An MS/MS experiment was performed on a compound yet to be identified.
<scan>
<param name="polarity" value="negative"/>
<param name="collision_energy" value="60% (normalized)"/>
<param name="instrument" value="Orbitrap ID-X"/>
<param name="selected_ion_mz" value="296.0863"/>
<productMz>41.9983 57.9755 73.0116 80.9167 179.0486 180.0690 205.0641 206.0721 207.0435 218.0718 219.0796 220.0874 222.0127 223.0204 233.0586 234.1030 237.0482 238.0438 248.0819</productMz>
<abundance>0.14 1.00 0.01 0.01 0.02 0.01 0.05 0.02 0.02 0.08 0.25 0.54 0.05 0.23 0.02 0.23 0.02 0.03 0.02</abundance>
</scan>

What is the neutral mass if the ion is [M-H]-? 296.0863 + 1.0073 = 297.0936 Da.
15 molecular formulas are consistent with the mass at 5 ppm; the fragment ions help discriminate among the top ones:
C16H15N3OS 0.0 ppm, 100%
C8H16F5N3OS +0.5 ppm, 98%
C8H19N5O3S2 +2.2 ppm, 100%
C13H16FN3O2S -3.9 ppm, 42%
C11H15F4N3S +4.4 ppm, 85%
Product-ion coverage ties C16H15N3OS with C8H19N5O3S2; formula assigned as C16H15N3OS (0.0 ppm, RDBE 11).
Peak-by-peak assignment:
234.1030 C15H12N3-, loss of CH2OS
223.0204 C12H5N3S-, loss of C4H9O
220.0874 C14H10N3-, loss of C2H4OS
219.0796 C14H9N3-, loss of C2H5OS
57.9755 CNS-, loss of C15H14N2O
Structural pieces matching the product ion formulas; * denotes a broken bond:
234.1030 *Nc1ccc(-c2ccc(C#N)n2C)cc1C(*)(C)C
Answer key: Tanaproget (C16H15N3OS); SMILES Cn1c(C#N)ccc1-c1ccc2c(c1)C(C)(C)OC(=S)N2
